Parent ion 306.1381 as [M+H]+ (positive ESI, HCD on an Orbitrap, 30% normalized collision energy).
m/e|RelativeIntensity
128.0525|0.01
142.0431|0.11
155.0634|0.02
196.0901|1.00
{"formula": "C14H19N5OS", "smiles": "Cc1cnc(OCC2CCCN(c3nc(C)ns3)C2)nc1"}
